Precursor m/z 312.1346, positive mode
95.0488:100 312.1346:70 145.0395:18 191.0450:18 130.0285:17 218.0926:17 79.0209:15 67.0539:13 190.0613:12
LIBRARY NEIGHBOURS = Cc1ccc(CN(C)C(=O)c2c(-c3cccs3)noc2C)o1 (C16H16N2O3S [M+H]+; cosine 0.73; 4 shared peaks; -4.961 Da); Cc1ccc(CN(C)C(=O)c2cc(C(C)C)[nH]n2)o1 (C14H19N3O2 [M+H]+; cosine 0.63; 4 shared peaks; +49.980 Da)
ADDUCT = [M+H]+
NEUTRAL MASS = 311.1270
FORMULA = C17H17N3O3
FRAGMENTS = 218.0926 C11H12N3O2+; 145.0395 C8H5N2O+; 130.0285 C8H4NO+; 95.0488 C6H7O+; 67.0539 C5H7+
SMILES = CCn1nc(C(=O)NC(C)c2ccco2)c2ccccc2c1=O
INSTRUMENT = Orbitrap ID-X
COLLISION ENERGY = stepped or merged NCE 20/30/60
